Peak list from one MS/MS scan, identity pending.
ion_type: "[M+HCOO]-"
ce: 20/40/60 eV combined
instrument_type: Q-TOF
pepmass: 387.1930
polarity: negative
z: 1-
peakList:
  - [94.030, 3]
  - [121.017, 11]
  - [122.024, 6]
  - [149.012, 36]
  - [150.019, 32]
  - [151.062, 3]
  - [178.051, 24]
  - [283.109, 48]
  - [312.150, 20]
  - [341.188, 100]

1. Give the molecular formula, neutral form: C20H26N2O3
2. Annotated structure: CCOc1ccc(NC(=O)CNc2cc(C)ccc2C)cc1OCC
